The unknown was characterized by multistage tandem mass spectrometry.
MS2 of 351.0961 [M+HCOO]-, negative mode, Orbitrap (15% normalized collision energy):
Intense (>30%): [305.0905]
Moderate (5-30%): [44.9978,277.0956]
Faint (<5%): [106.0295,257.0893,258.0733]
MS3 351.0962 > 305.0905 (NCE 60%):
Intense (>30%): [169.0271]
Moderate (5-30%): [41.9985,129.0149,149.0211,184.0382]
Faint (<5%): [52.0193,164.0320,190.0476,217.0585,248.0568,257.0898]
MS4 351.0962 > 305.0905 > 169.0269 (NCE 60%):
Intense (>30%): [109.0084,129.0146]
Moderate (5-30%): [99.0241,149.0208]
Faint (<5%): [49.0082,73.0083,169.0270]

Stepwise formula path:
C17H14F3N2O3- -(CH2O2)-> C16H12F3N2O- -(C7H8N2O)-> C9H4F3-
Formula	C16H13F3N2O
Smiles	N#CC1(CC(=O)NCC#Cc2ccc(C(F)(F)F)cc2)CC1
